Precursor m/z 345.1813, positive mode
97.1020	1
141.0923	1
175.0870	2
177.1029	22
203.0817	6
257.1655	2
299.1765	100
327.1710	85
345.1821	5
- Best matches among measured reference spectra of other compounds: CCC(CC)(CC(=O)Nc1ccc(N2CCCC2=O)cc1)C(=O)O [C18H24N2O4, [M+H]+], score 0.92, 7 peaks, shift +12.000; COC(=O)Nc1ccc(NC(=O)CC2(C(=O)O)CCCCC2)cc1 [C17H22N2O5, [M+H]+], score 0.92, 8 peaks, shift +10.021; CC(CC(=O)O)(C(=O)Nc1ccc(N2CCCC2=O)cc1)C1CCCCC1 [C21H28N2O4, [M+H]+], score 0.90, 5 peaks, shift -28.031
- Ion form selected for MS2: [M+H]+
- Proposed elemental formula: C19H24N2O4
- Annotated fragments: 327.1710 C19H23N2O3+; 299.1765 C18H23N2O2+; 203.0817 C11H11N2O2+; 177.1029 C10H13N2O+
- Please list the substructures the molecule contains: carboxylic acid, amide, lactam, benzene ring
- Annotation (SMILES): O=C(CC1(C(=O)O)CCCCC1)Nc1ccc(N2CCCC2=O)cc1
- Instrument: Bruker timsTOF Pro 2
- CE: 20 eV
- Collision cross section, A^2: 188.2
